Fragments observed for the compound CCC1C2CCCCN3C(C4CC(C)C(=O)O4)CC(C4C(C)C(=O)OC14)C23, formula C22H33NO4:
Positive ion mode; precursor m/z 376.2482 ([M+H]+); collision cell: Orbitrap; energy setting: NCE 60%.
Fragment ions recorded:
strong (over 30%): 84.0805 [C5H10N+]; 302.2112 [C19H28NO2+]; 376.2476 [C22H34NO4+]
medium (5 to 30%): 55.0177 [C3H3O+]; 56.0493 [C3H6N+]; 70.0649 [C4H8N+]; 81.0696 [C6H9+]; 93.0696 [C7H9+]; 96.0805 [C6H10N+]; 98.0962 [C6H12N+]; 105.0696 [C8H9+]; 107.0853 [C8H11+]; 119.0852 [C9H11+]; 125.0593 [C7H9O2+]; 133.1010 [C10H13+]; 142.0860 [C7H12NO2+]; 145.1008 [C11H13+]; 147.1165 [C11H15+]; 173.1324 [C13H17+]; 276.1958 [C17H26NO2+]
